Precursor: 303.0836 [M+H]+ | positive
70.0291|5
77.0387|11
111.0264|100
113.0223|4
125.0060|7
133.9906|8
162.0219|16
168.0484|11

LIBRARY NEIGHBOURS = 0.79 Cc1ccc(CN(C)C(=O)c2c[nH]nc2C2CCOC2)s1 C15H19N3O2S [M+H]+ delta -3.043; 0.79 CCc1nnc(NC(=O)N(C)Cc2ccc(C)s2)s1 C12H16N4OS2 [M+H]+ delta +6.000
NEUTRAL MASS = 302.0759
FORMULA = C12H18N2O3S2
FRAGMENTS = 168.0484 C8H10NOS+; 162.0219 C5H8NO3S+; 133.9906 C3H4NO3S+; 111.0264 C6H7S+; 70.0291 C3H4NO+
SMILES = CN(CCc1cccs1)C(=O)N1CCS(=O)(=O)CC1
INSTRUMENT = Bruker timsTOF Pro 2
COLLISION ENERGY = 40 eV
CCS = 162.4
